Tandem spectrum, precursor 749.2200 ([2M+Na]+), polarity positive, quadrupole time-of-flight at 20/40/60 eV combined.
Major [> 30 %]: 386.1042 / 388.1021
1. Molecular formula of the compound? C18H19ClFN3O2
